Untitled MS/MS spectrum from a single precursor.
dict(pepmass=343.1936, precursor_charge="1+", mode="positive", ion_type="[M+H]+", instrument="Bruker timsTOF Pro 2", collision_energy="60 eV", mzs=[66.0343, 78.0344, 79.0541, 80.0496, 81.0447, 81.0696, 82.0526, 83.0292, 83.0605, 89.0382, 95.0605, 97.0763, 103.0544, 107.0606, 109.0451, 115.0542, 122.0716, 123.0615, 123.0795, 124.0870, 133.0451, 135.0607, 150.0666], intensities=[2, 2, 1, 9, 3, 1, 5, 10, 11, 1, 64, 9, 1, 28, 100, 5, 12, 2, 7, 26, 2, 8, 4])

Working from [M+H]+: M = 343.1936 - 1.0073 = 342.1863 Da.
Even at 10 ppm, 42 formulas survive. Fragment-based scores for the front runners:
C16H24F2N4O2 -1.2 ppm, 100%
C19H23FN4O +2.1 ppm, 99%
C16H27FN4OS -7.7 ppm, 99%
Fragment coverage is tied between C19H23FN4O and C16H24F2N4O2; the assignment is C19H23FN4O (+2.1 ppm, RDBE 10).
Product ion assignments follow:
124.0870 C6H10N3+, loss of C13H14FNO
122.0716 C6H8N3+, loss of C13H16FNO
109.0451 C7H6F+, loss of C12H18N4O; fluorobenzyl
107.0606 C6H7N2+, loss of C13H17FN2O
95.0605 C5H7N2+, loss of C14H17FN2O
Suggested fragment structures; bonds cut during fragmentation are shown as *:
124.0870 *NCc1ccnc(C)n1
122.0716 *NCc1ccnc(C)n1
109.0451 *C(*)c1ccccc1F
107.0606 *Cc1ccnc(C)n1
Final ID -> c1cccc(F)c1C(NC(=O)NCc1ccnc(C)n1)C1CCCC1 | C19H23FN4O
